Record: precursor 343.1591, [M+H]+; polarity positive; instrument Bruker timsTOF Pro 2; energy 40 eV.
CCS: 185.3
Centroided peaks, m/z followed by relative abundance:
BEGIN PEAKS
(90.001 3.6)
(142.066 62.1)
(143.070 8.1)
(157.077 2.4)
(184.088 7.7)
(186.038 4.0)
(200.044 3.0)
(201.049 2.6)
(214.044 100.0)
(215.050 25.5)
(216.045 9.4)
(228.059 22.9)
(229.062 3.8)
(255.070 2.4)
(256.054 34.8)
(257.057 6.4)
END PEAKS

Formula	C18H22N4OS
Smiles	CCC(CC)NC(=O)CSc1nnc2cc(C)c3ccccc3n12
